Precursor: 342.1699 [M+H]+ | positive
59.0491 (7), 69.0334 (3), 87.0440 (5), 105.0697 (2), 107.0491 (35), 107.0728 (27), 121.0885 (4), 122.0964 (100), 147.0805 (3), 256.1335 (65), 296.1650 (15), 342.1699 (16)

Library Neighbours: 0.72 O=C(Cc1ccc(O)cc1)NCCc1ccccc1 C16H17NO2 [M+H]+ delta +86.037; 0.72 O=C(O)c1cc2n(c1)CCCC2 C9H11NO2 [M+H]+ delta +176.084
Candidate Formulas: C20H23NO4 (-0.2 ppm), C14H29Cl2N3O2 (-3.1 ppm), C14H32NO2PS2 (+4.1 ppm), C10H25Cl2N9 (+4.8 ppm); 22 CHNOPSFCl formulas within 5 ppm
Formula: C20H23NO4
Neutral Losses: CH2O2 (formic acid (or H2O + CO)) to 296.1650
Class: Benzene and substituted derivatives / Phenoxyacetic acid derivatives
Smiles: Cc1cc(C)cc(NC(=O)Cc2ccc(OC(C)(C)C(=O)O)cc2)c1
Name: Efaproxiral
Instrument: Orbitrap ID-X
Collision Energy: stepped or merged NCE 20/30/60
